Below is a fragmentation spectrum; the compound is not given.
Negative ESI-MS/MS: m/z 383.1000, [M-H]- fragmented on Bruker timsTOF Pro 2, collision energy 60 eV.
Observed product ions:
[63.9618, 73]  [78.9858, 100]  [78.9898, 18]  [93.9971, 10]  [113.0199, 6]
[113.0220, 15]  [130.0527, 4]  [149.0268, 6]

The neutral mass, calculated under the [M-H]- assumption, is 383.1000 + 1.0073 = 384.1073 Da.
157 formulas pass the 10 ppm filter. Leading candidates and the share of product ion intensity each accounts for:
C8H20ClF3N8O2S +0.6 ppm, 98%
C11H16N10O4S -1.0 ppm, 100%
C16H18F2N4O3S +1.3 ppm, 100%
C13H19F3N4O4S -1.7 ppm, 100%
In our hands C16H18F2N4O3S and C11H16N10O4S covered the product ions equally; we went with C16H18F2N4O3S (+1.3 ppm, RDBE 9).
Fragment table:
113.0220 C6H3F2-, loss of C10H14N4O3S
93.9971 CH4NO2S-, loss of C15H13F2N3O
78.9858 CH3O2S-, loss of C15H14F2N4O
63.9618 O2S-, loss of C16H17F2N4O
Solution: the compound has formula C16H18F2N4O3S and SMILES c1ccc(F)c(F)c1CNC(=O)C1c2cnn(C)c2CCN1S(C)(=O)=O.
Other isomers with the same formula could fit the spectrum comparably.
